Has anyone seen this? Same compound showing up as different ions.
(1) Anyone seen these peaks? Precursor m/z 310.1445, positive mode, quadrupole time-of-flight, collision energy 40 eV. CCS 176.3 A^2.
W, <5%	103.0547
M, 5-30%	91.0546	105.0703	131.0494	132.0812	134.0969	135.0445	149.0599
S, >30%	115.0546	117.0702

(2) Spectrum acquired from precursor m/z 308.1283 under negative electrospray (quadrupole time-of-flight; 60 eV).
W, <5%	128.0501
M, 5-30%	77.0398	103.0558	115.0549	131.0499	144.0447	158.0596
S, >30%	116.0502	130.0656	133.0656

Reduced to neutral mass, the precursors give 309.1372 from 310.1445 as [M+H]+, 309.1356 from 308.1283 as [M-H]-.
- What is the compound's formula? C19H19NO3
- Which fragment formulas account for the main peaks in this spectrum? from the [M+H]+ precursor, 131.0494 C9H7O+; 117.0702 C9H9+; 115.0546 C9H7+; 105.0703 C8H9+; 91.0546 C7H7+
- Output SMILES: CC1c2ccccc2CN1C(=O)CCc1ccc(C(=O)O)cc1
